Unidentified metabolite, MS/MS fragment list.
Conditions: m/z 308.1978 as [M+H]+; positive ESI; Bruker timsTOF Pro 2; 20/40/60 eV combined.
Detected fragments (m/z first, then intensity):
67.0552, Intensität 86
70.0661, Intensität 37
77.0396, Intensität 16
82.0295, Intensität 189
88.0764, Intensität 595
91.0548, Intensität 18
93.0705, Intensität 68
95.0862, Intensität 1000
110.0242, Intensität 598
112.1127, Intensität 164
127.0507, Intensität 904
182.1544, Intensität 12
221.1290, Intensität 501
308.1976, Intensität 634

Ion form [M+H]+; neutral M computed as 308.1978 - 1.0073 = 307.1905.
Tolerance 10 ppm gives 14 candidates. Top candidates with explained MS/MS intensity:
C16H25N3O3 +3.0 ppm, 100%
C11H26ClN7O +5.8 ppm, 71%
C10H26N7O2P +6.4 ppm, 85%
C9H22FN9O2 +8.1 ppm, 85%
Highest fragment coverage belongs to C16H25N3O3, which deviates by +3.0 ppm and has RDBE 6.
Annotated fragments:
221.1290 C12H17N2O2+, loss of morpholine (C4H9NO)
127.0507 C5H7N2O2+, loss of C11H19NO
110.0242 C5H4NO2+, loss of C11H22N2O
95.0862 C7H11+, loss of C9H15N3O3
88.0764 C4H10NO+, loss of C12H16N2O2
So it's n1occc1CC(=O)NC(C)C1(N2CCOCC2)CCCC1, which fits C16H25N3O3.
